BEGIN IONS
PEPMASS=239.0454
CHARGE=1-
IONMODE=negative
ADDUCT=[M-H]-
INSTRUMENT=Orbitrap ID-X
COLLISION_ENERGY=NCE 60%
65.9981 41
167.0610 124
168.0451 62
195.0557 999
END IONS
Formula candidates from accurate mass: C9H12F3O2P (-0.1 ppm), C10H12ClF3O (-0.8 ppm), C8H8F4N2O2 (+2.0 ppm), C13H8N2O3 (-3.4 ppm); 11 CHNOPSFCl formulas within 5 ppm
What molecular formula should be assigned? C13H8N2O3
Which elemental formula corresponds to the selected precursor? C13H7N2O3-
Annotated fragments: 195.0557 C12H7N2O-; 167.0610 C11H7N2-
Chemical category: Organoheterocyclic compounds / Phenanthrolines
Groups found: carboxylic acid, benzene ring, pyridine
Structure, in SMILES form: O=C(O)c1c[nH]c2c(ccc3cccnc32)c1=O
Known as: 1,4-DPCA
